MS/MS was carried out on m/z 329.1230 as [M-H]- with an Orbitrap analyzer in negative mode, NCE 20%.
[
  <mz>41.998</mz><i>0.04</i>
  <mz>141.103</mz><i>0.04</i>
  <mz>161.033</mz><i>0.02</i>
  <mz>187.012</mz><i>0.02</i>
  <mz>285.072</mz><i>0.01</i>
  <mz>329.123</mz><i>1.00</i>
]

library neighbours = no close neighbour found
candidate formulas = C14H17F3N4O2 (-0.3 ppm), C9H23FN6O2S2 (-1.6 ppm), C12H22N6OS2 (+1.9 ppm), C11H24ClFN4O2S (+3.1 ppm); 29 CHNOPSFCl formulas within 5 ppm
formula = C14H17F3N4O2
fragments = 141.103 C7H13N2O-, 41.998 CNO-
diagnostic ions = 41.998 = cyanate
smiles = C(F)(F)(F)c1ccc(NC(=O)N2CCNC(=O)C2C(C)C)cn1
